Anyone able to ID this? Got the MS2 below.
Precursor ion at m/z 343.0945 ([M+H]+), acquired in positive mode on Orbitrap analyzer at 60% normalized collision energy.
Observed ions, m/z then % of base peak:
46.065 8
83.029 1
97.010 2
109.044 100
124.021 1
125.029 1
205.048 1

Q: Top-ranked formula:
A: C15H19FN2O2S2
Q: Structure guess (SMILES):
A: CN(C)C(CNS(=O)(=O)Cc1ccc(F)cc1)c1ccsc1
